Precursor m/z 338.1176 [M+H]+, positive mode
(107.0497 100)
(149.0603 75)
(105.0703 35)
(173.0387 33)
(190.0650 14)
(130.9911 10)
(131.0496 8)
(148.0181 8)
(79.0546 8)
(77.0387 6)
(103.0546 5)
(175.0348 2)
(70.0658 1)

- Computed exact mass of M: 337.1096
- Which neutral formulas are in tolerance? C15H19N3O4S (+2.1 ppm), C10H14F3N7O3 (-2.1 ppm), C12H23ClF3NO2S (+3.9 ppm), C16H20FN3S2 (+6.1 ppm), C20H19NO2S (-9.9 ppm); 68 CHNOPSFCl formulas within 10 ppm
- Which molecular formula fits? C15H19N3O4S
- Suggested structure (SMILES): CC(C)n1cnc(S(=O)(=O)NCc2ccc(CC(=O)O)cc2)c1
- Instrument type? Bruker timsTOF Pro 2
- Collision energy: 40 eV
- CCS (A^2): 172.3
